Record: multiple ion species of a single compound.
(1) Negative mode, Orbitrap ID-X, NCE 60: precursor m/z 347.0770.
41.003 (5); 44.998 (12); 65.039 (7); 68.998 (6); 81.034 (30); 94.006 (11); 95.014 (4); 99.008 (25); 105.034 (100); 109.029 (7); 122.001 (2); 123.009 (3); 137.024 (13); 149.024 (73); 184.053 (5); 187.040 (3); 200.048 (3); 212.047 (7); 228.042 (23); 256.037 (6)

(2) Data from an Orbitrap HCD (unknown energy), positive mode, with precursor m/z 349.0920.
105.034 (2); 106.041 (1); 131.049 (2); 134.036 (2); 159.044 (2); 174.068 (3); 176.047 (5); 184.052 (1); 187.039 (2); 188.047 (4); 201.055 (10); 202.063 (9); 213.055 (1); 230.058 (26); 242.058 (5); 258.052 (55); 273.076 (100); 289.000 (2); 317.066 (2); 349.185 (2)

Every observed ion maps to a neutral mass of 348.0843 from 347.0770 as [M-H]-; 348.0847 from 349.0920 as [M+H]+.
Formula	C17H16O8
Fragments	from the [M+H]+ precursor, 273.076 C15H13O5+; 258.052 C14H10O5+; 242.058 C14H10O4+; 230.058 C13H10O4+
Smiles	COC(=O)c1c(O)cc(C)cc1Oc1c(OC)cc(O)cc1C(=O)O
